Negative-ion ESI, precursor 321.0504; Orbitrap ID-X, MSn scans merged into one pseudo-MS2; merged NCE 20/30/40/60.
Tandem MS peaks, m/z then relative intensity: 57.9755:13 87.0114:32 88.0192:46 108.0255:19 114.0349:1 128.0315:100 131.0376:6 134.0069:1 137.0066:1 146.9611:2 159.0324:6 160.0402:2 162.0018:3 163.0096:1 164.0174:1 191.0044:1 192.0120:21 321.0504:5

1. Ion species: [M-H]-
2. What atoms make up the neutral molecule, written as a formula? C15H12F2N2O2S
3. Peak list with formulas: 128.0315 C6H4F2N-, 88.0192 C6H2N-, 87.0114 C6HN-
4. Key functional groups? aniline nitrogen; benzene ring; aryl fluoride
5. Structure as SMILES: Fc1cc(F)cc(NC(=S)NCc2ccc3c(c2)OCO3)c1
